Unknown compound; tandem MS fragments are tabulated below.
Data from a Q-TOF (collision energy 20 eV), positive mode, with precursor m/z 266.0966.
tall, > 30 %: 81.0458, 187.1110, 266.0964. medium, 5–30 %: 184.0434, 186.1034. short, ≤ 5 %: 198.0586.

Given [M+H]+, one obtains M = 266.0966 - 1.0073 = 265.0893 Da.
Within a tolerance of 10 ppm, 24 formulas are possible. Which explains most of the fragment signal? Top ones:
C9H16FN3O3S -1.2 ppm, 100%
C12H15N3O2S +3.1 ppm, 100%
C10H20NO3PS -3.1 ppm, 100%
C9H13F2N3O4 +7.2 ppm, 100%
C13H16NO3P +9.6 ppm, 100%
Candidates C12H15N3O2S and C9H13F2N3O4 share identical fragment coverage; final call C12H15N3O2S (+3.1 ppm, RDBE 7).
Assign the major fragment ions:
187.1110 C11H13N3+, loss of CH3O2S
186.1034 C11H12N3+, loss of CH4O2S
184.0434 C8H10NO2S+, loss of C4H6N2
81.0458 C4H5N2+, loss of C8H11NO2S
Fragment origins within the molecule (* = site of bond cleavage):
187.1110 *c1cc(NCc2cc[nH]n2)ccc1C
186.1034 *c1cc(NCc2cc[nH]n2)ccc1C
184.0434 *Nc1ccc(C)c(S(C)(=O)=O)c1
81.0458 *Cc1cc[nH]n1
We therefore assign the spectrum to n1[nH]ccc1CNc1ccc(C)c(S(C)(=O)=O)c1, a compound of formula C12H15N3O2S.
